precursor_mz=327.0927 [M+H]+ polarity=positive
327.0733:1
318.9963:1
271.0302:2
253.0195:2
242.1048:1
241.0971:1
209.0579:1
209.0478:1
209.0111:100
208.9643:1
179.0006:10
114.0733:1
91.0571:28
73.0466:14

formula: C14H19ClN2O3Si
fragments: 209.0111 C9H6ClN2O2+, 179.0006 C8H4ClN2O+, 73.0466 C3H9Si+
smiles: C[Si](C)(C)CCOCn1ccc2c(Cl)c(C(=O)O)cnc21
instrument: Orbitrap ID-X
collision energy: 20% (normalized)
